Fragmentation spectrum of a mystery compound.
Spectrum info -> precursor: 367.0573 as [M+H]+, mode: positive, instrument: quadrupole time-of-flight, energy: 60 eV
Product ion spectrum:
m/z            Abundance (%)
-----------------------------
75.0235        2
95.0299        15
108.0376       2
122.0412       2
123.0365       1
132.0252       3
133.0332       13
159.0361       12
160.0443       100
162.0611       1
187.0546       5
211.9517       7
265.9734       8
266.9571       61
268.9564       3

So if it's [M+H]+, the molecule itself is 367.0573 - 1.0073 = 366.0500 Da.
Elemental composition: C15H16BrFN4O, +2.4 ppm, RDBE 9.
Diagnostic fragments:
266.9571 C10H5BrFN2O+, loss of C5H12N2
265.9734 C10H6BrFN3+, loss of C5H11NO
160.0443 C9H5FN2+, loss of C6H12BrN2O
159.0361 C9H4FN2+, loss of C6H13BrN2O
95.0299 C6H4F+, loss of C9H13BrN4O
Fragment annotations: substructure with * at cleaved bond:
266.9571 *C(=O)c1nn(-c2ccc(F)cc2)cc1Br
160.0443 *c1cn(-c2ccc(F)cc2)nc1*
159.0361 *c1cn(-c2ccc(F)cc2)nc1*
95.0299 *c1ccc(F)cc1
Our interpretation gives 1-[4-bromo-1-(4-fluorophenyl)-1H-pyrazole-3-carbonyl]-1,4-diazepane (C15H16BrFN4O): O=C(c1nn(-c2ccc(F)cc2)cc1Br)N1CCCNCC1
